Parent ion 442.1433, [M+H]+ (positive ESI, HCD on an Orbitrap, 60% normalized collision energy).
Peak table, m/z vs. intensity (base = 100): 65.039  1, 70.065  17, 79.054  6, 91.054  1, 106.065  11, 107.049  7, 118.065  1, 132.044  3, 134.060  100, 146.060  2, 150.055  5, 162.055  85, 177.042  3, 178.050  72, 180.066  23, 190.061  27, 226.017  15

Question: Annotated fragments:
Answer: 226.017 C9H8NO4S+, 162.055 C9H8NO2+, 150.055 C8H8NO2+, 134.060 C8H8NO+, 107.049 C7H7O+, 106.065 C7H8N+, 79.054 C6H7+, 70.065 C4H8N+
Question: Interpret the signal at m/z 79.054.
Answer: C6H7+
Question: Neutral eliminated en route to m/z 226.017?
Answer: C13H16N2O
Question: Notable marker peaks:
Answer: 70.065 = pyrrolinium (proline/pyrrolidine immonium)
Question: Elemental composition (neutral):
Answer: C22H23N3O5S
Question: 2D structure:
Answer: Cc1cc2c(cc1S(=O)(=O)N1CCCC1C(=O)N1CCc3ccccc31)OCC(=O)N2
Question: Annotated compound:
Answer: 7-{[2-(2,3-DIHYDRO-1H-INDOLE-1-CARBONYL)PYRROLIDIN-1-YL]SULFONYL}-6-METHYL-3,4-DIHYDRO-2H-1,4-BENZOXAZIN-3-ONE
